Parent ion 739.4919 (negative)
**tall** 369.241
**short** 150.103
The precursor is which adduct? [2M-H]-
Formula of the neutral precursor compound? C20H30N6O
Precursor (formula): C40H59N12O2-
Structure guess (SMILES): CCCN(CC)c1ccc(C(=O)N2CCC(c3n[nH]c(CC)n3)CC2)cn1
Which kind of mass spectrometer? Bruker timsTOF Pro 2
CE: 20/40/60 eV combined
Collision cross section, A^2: 285.3
